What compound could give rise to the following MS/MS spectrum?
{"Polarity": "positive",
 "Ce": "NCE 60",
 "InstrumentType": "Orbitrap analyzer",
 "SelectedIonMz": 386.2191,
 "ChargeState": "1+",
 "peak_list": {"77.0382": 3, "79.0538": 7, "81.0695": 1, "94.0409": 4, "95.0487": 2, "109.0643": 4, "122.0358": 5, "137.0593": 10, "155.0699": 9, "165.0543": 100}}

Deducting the [M+H]+ adduct from the precursor gives 386.2191 - 1.0073 = 385.2118 Da.
Filtering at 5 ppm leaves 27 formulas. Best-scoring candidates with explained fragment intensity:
C20H27N5O3 +1.1 ppm, 100%
C17H28FN5O4 -1.8 ppm, 100%
C18H32N3O4P -3.2 ppm, 100%
C15H28ClN9O +3.3 ppm, 100%
C19H31NO7 +4.6 ppm, 100%
Fragment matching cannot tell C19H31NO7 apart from C20H27N5O3; the correct formula is C20H27N5O3 (+1.1 ppm, RDBE 10).
Breaking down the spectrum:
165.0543 C9H9O3+, loss of C11H19N5
137.0593 C8H9O2+, loss of C12H19N5O
109.0643 C7H9O+, loss of C13H19N5O2
79.0538 C6H7+, loss of C14H21N5O3
77.0382 C6H5+, loss of C14H23N5O3; phenyl
Putative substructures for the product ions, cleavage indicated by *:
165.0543 *C(=O)c1ccc(OC)c(OC)c1
137.0593 *c1ccc(OC)c(OC)c1
We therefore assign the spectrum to CCNc1cc(C)nc(N2CCN(C(=O)c3ccc(OC)c(OC)c3)CC2)n1, a compound of formula C20H27N5O3.
